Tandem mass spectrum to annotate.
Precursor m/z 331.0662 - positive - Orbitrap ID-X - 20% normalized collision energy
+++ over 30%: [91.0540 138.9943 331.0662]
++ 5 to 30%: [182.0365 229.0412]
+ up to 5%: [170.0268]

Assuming [M+H]+, subtracting the adduct gives 331.0662 - 1.0073 = 330.0589 Da for the neutral.
Taking C17H15ClN2OS from the 48 candidates at 5 ppm (-1.3 ppm error, RDBE 11).
Can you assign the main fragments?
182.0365 C9H9ClNO+, loss of C8H7NS
138.9943 C7H4ClO+, loss of C10H12N2S
91.0540 C7H7+, loss of C10H9ClN2OS; benzyl/tropylium
Record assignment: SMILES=O=C(c1ccccc1Cl)N1CCN=C1SCc1ccccc1; formula=C17H15ClN2OS
